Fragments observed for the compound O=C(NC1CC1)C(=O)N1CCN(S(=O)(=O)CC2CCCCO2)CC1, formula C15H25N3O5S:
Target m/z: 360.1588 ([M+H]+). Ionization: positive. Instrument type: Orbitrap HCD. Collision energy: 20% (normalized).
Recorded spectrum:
large (30-100%) | 81.0694 [C6H9+] / 113.0705 [C5H9N2O+] / 249.1267 [C10H21N2O3S+] / 257.0954 [C11H17N2O3S+]
medium (5-30%) | 87.0912 [C4H11N2+] / 131.0811 / 163.0420 [C6H11O3S+] / 198.1233 [C9H16N3O2+] / 211.1441 / 231.1162 [C10H19N2O2S+] / 275.1063 [C11H19N2O4S+] / 360.1590 [C15H26N3O5S+]
